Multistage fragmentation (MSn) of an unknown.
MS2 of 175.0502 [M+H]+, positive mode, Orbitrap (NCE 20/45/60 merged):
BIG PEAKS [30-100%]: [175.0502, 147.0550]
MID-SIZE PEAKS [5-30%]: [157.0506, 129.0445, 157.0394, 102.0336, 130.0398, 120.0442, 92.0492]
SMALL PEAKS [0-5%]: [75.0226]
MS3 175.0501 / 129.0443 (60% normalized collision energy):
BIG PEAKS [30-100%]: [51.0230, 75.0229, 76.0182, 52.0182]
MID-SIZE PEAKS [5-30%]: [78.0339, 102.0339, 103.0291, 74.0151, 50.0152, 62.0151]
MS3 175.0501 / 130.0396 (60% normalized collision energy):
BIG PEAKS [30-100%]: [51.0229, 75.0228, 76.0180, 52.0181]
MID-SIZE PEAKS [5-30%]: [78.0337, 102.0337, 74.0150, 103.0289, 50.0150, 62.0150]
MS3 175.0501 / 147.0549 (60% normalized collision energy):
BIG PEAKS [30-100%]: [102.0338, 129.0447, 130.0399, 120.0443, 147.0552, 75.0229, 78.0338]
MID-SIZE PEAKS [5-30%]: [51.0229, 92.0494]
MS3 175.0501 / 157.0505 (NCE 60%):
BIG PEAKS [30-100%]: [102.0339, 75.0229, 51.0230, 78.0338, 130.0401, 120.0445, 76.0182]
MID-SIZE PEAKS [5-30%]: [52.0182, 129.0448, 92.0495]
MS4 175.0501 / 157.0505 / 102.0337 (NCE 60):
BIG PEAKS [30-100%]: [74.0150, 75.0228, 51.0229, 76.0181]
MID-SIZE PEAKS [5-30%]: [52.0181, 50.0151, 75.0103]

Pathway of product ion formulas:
C9H7N2O2+, minus CH2O2 gives C8H5N2+
C9H7N2O2+, minus CO gives C8H7N2O+
1. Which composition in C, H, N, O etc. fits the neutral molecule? C9H6N2O2
2. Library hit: quinoxaline-5-carboxylic acid
3. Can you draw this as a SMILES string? O=C(O)c1cccc2nccnc12
